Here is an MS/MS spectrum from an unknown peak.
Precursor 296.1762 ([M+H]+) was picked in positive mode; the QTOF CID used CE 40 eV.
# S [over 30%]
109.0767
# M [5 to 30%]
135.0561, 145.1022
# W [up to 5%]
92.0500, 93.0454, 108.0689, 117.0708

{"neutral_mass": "295.1685", "precursor_ion": "C18H22N3O+", "formula": "C18H21N3O", "smiles": "Cc1cnccc1NC(=O)NC1CC(C)(C)c2ccccc21"}
